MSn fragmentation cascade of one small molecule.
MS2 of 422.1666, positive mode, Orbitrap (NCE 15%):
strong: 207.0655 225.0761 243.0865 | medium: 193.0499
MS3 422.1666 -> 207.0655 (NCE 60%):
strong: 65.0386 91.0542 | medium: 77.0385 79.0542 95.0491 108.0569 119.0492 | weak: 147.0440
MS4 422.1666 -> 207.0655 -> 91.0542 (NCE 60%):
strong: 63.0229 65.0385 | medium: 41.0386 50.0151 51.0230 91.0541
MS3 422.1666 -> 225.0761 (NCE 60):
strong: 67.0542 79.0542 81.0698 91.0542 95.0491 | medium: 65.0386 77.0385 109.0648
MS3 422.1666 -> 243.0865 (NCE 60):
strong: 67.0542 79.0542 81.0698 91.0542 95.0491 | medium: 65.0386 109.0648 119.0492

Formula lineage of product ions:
C17H28NO11+ -(C6H17NO7)-> C11H11O4+ -(C4H4O4)-> C7H7+
C17H28NO11+ -(C6H15NO6)-> C11H13O5+
C17H28NO11+ -(C6H13NO5)-> C11H15O6+
Q: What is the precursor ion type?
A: [M+NH4]+
Q: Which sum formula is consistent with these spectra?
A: C17H24O11
Q: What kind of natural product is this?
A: Terpenoids > Monoterpenoids
Q: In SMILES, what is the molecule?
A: COC(=O)C1=COC(OC2OC(CO)C(O)C(O)C2O)C2C(C)CC(=O)C12O
Q: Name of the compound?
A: Hastatoside
Q: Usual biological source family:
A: Verbenaceae
